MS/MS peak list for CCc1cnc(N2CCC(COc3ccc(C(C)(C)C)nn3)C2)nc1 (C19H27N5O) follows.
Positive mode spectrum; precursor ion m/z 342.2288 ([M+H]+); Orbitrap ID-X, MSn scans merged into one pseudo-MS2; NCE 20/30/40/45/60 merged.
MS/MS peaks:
136.0868 Th, 100 [C7H10N3+] | 190.1337 Th, 90 [C11H16N3+] | 342.2283 Th, 46 [C19H28N5O+] | 162.1025 Th, 43 [C9H12N3+] | 125.0708 Th, 23 | 53.0385 Th, 18 [C4H5+] | 147.0790 Th, 15 [C8H9N3+] | 121.0635 Th, 12 [C6H7N3+] | 80.0494 Th, 12 [C5H6N+] | 67.0415 Th, 7 [C4H5N+] | 188.1182 Th, 6 [C11H14N3+] | 94.0525 Th, 6 [C5H6N2+] | 153.1020 Th, 4 [C8H13N2O+] | 65.0385 Th, 4 [C5H5+] | 175.1104 Th, 3 [C10H13N3+] | 148.0868 Th, 3 [C8H10N3+] | 109.0759 Th, 3 [C6H9N2+] | 124.0868 Th, 3 [C6H10N3+] | 55.0541 Th, 3 [C4H7+] | 146.0712 Th, 3 [C8H8N3+]
